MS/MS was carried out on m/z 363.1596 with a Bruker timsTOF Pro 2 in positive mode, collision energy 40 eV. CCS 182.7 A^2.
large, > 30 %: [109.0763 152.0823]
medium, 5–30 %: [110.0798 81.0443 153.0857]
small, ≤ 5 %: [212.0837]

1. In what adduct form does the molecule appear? [M+H]+
2. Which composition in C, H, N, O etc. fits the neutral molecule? C18H23ClN4O2
3. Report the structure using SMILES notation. CCn1ccnc1CNC(=O)N1CCOC(c2cccc(Cl)c2)C1C
